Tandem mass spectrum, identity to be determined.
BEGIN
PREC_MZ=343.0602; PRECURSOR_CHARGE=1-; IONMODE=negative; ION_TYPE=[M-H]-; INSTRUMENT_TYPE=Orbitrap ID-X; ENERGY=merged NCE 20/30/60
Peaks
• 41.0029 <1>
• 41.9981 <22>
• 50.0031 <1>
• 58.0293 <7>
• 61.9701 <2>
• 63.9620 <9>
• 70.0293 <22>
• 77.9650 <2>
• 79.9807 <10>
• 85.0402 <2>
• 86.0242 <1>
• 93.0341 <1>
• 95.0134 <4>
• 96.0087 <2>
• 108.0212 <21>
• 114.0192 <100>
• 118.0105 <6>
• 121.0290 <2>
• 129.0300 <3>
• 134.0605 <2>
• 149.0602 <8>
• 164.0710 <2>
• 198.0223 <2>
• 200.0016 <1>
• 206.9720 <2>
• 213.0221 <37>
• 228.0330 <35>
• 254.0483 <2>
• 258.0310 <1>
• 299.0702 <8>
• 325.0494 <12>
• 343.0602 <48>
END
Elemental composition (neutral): C13H16N2O7S. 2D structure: O=S(=O)(NC(CC(N)=O)C(=O)O)c1ccc2c(c1)OCCCO2. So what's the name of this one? (2S)-3-carbamoyl-2-(3,4-dihydro-2H-1,5-benzodioxepine-7-sulfonamido)propanoic acid.
